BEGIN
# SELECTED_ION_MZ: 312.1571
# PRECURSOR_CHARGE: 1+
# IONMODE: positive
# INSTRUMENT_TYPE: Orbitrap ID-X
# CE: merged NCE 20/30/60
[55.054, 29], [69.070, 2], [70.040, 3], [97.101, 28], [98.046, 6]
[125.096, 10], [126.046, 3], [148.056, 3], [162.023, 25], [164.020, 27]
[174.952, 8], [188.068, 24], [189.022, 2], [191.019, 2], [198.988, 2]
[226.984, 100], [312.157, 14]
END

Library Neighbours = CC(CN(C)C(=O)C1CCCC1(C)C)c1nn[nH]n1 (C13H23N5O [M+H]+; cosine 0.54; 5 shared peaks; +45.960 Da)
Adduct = [M+H-H2O]+
Formula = C17H22F3NO2
Precursor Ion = C17H21F3NO+
Smiles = O=C(CC1CCCCC1)NCC(O)c1ccc(C(F)(F)F)cc1
